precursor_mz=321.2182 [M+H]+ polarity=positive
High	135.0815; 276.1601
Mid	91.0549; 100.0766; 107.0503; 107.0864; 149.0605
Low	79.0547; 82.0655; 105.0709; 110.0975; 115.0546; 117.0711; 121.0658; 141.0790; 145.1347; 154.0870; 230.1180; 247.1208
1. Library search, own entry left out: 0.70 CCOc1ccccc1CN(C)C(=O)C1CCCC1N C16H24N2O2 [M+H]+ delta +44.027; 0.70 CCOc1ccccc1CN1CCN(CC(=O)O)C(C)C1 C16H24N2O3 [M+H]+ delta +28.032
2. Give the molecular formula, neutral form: C18H28N2O3
3. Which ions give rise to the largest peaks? 276.1601 C16H22NO3+, 135.0815 C9H11O+, 91.0549 C7H7+
4. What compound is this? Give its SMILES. CCOc1ccccc1CCC(=O)N1CC(O)CC1CN(C)C
5. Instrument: Bruker timsTOF Pro 2
6. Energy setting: 40 eV
7. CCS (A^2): 173.2
